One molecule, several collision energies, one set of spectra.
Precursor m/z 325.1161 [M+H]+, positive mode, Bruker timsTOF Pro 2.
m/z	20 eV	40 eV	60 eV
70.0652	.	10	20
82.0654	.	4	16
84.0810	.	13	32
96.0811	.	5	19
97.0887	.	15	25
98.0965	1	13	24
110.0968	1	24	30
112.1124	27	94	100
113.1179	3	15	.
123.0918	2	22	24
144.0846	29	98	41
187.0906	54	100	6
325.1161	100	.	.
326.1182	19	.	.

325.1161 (C14H21N4OS2+) dominates at low energy and 112.1124 (C7H14N+) at high energy.
Question: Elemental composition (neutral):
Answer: C14H20N4OS2
Question: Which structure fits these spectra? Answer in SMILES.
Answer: Cc1nc(C)c(-c2nnc(SCC3CCCN(C)C3)o2)s1
Question: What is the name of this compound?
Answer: 3-({[5-(2,4-dimethyl-1,3-thiazol-5-yl)-1,3,4-oxadiazol-2-yl]sulfanyl}methyl)-1-methylpiperidine
